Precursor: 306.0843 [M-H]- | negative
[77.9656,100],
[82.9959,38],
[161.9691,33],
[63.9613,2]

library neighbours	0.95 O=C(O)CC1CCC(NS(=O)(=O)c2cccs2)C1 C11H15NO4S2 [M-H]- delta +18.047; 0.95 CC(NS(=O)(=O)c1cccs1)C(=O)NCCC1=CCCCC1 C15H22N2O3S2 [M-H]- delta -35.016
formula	C12H21NO4S2
fragments	161.9691 C4H4NO2S2-; 82.9959 C4H3S-; 77.9656 NO2S-
rdbe	3
smiles	CC(C)(C)C(O)CC(CO)NS(=O)(=O)c1cccs1
instrument	Bruker timsTOF Pro 2
collision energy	60 eV
ccs	168.3
